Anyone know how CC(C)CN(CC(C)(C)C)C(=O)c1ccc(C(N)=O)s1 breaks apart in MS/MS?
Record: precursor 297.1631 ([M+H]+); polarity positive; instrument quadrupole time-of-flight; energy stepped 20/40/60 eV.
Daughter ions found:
LESS ABUNDANT (5-30%)	85.011 [C4H5S+]; 128.017 [C5H6NOS+]; 171.023; 241.101 [C11H17N2O2S+]
ABUNDANT (above 30% of base peak)	110.990 [C5H3OS+]; 153.996 [C6H4NO2S+]; 227.086 [C10H15N2O2S+]; 297.164 [C15H25N2O2S+]
